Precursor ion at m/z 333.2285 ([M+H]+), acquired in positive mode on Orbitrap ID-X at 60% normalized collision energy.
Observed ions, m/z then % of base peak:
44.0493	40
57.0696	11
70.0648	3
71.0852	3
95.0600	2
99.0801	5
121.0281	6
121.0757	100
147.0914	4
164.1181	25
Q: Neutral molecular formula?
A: C18H28N4O2
Q: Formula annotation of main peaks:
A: 164.1181 C9H14N3+; 121.0757 C7H9N2+; 44.0493 C2H6N+
Q: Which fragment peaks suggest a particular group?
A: 57.0696 = butyl cation
Q: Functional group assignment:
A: amide, pyridine, piperazine
Q: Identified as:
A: 3,3-DIMETHYL-N-{1-OXO-1-[4-(PYRIDIN-2-YL)PIPERAZIN-1-YL]PROPAN-2-YL}BUTANAMIDE
Q: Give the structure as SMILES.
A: CC(NC(=O)CC(C)(C)C)C(=O)N1CCN(c2ccccn2)CC1
